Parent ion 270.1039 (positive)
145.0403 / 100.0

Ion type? [M+H]+. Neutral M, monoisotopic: 269.0964. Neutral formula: C15H12FN3O. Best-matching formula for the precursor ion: C15H13FN3O+. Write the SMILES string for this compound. CN(C(=O)c1cccc2cn[nH]c12)c1ccc(F)cc1. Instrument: Bruker timsTOF Pro 2. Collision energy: 20 eV. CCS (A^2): 154.9.
